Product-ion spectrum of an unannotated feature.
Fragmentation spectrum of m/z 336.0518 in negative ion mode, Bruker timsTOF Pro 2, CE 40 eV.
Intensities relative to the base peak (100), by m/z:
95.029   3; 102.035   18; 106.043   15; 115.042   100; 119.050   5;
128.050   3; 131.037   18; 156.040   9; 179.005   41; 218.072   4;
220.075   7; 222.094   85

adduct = [M-H]-
formula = C16H13F2NO3S
rdbe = 10
groups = nitrile, benzene ring
smiles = C(c1cccc(OC(F)F)c1)S(=O)(=O)Cc1cccc(C#N)c1
